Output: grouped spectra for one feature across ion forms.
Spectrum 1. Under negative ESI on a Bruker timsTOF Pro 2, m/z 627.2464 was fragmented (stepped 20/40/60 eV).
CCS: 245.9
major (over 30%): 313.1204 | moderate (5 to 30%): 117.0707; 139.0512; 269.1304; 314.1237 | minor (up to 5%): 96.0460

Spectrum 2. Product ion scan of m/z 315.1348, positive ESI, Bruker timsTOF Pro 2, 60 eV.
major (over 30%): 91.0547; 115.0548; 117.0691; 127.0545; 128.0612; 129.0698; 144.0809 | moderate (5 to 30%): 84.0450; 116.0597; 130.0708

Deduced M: 314.1268 from 627.2464 as [2M-H]-; 314.1275 from 315.1348 as [M+H]+.
FORMULA: C17H18N2O4
FRAGMENTS: from the [M+H]+ precursor, 129.0698 C10H9+, 128.0612 C10H8+, 127.0545 C10H7+, 115.0548 C9H7+, 91.0547 C7H7+
NAME: rac-(3R,4R)-1-(2,4-dimethyl-1,3-oxazole-5-carbonyl)-4-phenylpyrrolidine-3-carboxylic acid
SMILES: C(=O)(O)C1CN(C(=O)c2oc(C)nc2C)CC1c1ccccc1
